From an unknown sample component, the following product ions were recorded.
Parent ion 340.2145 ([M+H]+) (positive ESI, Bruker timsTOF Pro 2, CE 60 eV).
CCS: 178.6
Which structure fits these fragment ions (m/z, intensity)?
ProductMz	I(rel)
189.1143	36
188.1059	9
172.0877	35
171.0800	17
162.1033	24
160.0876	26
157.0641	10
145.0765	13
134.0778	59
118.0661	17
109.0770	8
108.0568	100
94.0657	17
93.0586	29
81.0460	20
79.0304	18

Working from [M+H]+: M = 340.2145 - 1.0073 = 339.2072 Da.
The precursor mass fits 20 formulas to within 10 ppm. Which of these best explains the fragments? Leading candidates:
C16H26FN5O2 +0.5 ppm, 72%
C19H25N5O +3.9 ppm, 87%
C16H29N5OS -6.1 ppm, 86%
C19H25N5O was retained as the molecular formula: +3.9 ppm, RDBE 10, best fragment agreement.
Fragment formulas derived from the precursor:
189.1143 C10H13N4+, loss of C9H13NO
172.0877 C10H10N3+, loss of C9H16N2O
162.1033 C9H12N3+, loss of C10H14N2O
160.0876 C9H10N3+, loss of C10H16N2O
108.0568 C5H6N3+, loss of C14H20N2O
94.0657 C6H8N+, loss of C13H18N4O
93.0586 C6H7N+, loss of C13H19N4O
81.0460 C4H5N2+, loss of C15H21N3O
79.0304 C4H3N2+, loss of C15H23N3O
Matched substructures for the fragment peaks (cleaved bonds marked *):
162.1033 *C1CCN(c2cnccn2)CC1
160.0876 *C1CCN(c2cnccn2)CC1
94.0657 *Nc1ccccc1
93.0586 *Nc1ccccc1
Result: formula C19H25N5O, SMILES c1ccccc1NCC(C)NC(=O)C1CCN(c2cnccn2)CC1
